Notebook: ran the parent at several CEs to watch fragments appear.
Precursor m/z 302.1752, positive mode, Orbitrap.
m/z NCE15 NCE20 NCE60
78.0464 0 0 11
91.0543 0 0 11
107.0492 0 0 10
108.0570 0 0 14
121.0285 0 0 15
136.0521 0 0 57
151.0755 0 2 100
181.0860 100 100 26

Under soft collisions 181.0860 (C10H13O3+) leads; under hard collisions 151.0755 (C9H11O2+) leads.
1. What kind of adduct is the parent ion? [M+H]+
2. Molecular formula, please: C18H23NO3
3. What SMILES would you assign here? COc1cc(OC)c(OC)cc1CNC(C)c1ccccc1
4. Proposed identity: 1-phenyl-N-(2,4,5-trimethoxybenzyl)ethanamine
